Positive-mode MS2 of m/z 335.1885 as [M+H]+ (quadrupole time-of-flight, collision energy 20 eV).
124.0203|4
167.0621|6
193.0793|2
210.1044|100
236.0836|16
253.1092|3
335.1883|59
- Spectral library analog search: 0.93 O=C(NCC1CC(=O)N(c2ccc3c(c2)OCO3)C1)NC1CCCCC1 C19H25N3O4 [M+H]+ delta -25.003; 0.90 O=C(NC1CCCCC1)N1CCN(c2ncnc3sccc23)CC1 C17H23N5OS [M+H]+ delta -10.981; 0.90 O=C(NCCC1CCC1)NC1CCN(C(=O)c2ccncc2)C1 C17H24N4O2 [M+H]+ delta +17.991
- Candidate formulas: C17H23FN4O2 (+2.2 ppm), C17H31FOS2 (+3.6 ppm), C11H25F3N4O4 (-4.7 ppm), C12H24ClFN8 (+4.7 ppm); 32 CHNOPSFCl formulas within 10 ppm
- Which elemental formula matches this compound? C17H23FN4O2
- Annotated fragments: 236.0836 C11H11FN3O2+, 210.1044 C10H13FN3O+, 167.0621 C8H8FN2O+
- What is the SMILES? O=C(NC1CCCCC1)N1CCN(C(=O)c2ccncc2F)CC1
